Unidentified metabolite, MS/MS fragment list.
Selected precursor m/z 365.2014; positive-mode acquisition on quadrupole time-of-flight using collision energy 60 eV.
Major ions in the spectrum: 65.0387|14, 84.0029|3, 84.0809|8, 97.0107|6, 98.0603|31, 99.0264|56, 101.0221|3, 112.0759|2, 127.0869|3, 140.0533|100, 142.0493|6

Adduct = [M+H]+
Neutral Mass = 364.1933
Precursor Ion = C18H29N4O2S+
Fragments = 140.0533 C7H10NS+; 98.0603 C5H8NO+; 97.0107 C5H5S+; 84.0809 C5H10N+; 65.0387 C5H5+
Diagnostic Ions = 84.0809 = tetrahydropyridinium (piperidine type)
Formula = C18H28N4O2S
Rdbe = 7
Groups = amide; urea; piperidine; pyrrolidine; thiazole
Smiles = Cc1nc(C)c(C(C)NC(=O)C2CCCN(C(=O)N3CCCC3)C2)s1
